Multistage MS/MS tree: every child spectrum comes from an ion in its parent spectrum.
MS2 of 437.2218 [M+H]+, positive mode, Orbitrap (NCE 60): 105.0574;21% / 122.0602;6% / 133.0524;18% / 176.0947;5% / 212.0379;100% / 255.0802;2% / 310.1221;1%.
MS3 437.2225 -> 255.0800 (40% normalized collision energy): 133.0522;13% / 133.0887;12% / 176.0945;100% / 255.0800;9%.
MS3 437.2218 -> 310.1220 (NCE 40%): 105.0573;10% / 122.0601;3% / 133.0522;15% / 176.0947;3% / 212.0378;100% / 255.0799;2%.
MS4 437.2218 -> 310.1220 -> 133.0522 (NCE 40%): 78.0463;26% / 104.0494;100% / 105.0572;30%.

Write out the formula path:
C21H33N4O4S+ -(C10H18N2O)-> C11H15N2O3S+
C21H33N4O4S+ -(C7H13NO)-> C14H20N3O3S+ -(C6H13N2O2S)-> C8H7NO+
State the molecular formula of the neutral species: C21H32N4O4S
Best-matching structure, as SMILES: Cc1ccc(C(=O)N2CCN(CC(=O)N3CCCCCC3)CC2)cc1NS(C)(=O)=O
